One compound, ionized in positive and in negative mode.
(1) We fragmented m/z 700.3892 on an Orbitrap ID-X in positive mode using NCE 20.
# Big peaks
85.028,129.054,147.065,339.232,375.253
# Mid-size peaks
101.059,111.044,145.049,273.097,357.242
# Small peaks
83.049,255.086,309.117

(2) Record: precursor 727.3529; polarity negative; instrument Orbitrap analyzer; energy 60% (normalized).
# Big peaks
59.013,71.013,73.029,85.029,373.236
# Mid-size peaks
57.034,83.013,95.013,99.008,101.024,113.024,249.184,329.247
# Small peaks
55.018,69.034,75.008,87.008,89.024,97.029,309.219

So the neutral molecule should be 682.3554 from 700.3892 as [M+NH4]+; 682.3547 from 727.3529 as [M+HCOO]-.
Elemental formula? C35H54O13. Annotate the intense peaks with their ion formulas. from the [M+NH4]+ precursor, 375.253 C23H35O4+, 339.232 C23H31O2+, 147.065 C6H11O4+, 129.054 C6H9O3+, 85.028 C4H5O2+. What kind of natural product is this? Terpenoids / Steroids / Cardenolides. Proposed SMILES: CC1OC(OC2CCC3(C)C(CCC4C3CCC3(C)C(C5=CC(=O)OC5)CCC43O)C2)C(OC2OC(CO)C(O)C(O)C2O)C(O)C1O.
